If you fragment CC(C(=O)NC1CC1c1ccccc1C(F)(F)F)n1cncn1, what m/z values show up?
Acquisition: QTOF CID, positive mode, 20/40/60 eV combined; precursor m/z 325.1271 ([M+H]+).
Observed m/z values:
(115.0551,6),
(116.0627,4),
(133.0456,18),
(142.0687,3),
(145.0458,6),
(148.0563,4),
(153.0532,9),
(159.0424,5) C8H6F3+,
(160.0567,5),
(162.0724,17),
(164.0444,7),
(165.0518,27),
(180.0630,5),
(185.0583,17) C10H8F3+,
(188.0879,3),
(200.0687,6) C10H9F3N+,
(213.0531,5) C11H8F3O+,
(228.1004,15) C12H13F3N+,
(256.0942,4) C13H13F3NO+,
(325.1274,100) C15H16F3N4O+
Ion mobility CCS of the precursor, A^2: 176.8
